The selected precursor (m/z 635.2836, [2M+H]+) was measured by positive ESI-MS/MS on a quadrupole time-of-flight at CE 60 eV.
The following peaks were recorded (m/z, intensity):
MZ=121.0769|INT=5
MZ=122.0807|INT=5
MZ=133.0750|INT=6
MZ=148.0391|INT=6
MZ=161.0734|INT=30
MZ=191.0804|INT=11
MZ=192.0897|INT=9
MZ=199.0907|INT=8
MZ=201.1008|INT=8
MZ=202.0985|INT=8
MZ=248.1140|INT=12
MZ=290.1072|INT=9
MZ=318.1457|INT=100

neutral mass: 317.1376
precursor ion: C32H39N6O8+
fragments: 318.1457 C16H20N3O4+; 202.0985 C11H12N3O+; 191.0804 C10H11N2O2+
formula: C16H19N3O4
rdbe: 9
groups: amide, lactam, pyridine, morpholine
smiles: CN1C(=O)COC(C(=O)N2CCOC3CC32)C1c1cccnc1
name: rac-(5R,6S)-4-methyl-6-{2-oxa-5-azabicyclo[4.1.0]heptane-5-carbonyl}-5-(pyridin-3-yl)morpholin-3-one
